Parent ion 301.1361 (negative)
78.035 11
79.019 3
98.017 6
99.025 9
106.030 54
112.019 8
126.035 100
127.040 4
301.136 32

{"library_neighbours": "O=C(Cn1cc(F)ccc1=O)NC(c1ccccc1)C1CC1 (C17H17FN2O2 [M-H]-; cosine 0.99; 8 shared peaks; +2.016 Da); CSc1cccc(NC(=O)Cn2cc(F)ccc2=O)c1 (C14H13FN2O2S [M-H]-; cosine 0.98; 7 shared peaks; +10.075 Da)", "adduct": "[M-H]-", "neutral_mass": "302.1431", "formula": "C17H19FN2O2", "fragments": "126.035 C9H4N-; 106.030 C6H4NO-; 78.035 C5H4N-", "smiles": "CCc1ccc(C(C)NC(=O)Cn2cc(F)ccc2=O)cc1", "instrument": "Bruker timsTOF Pro 2", "collision_energy": "20/40/60 eV combined", "ccs": "177.0"}
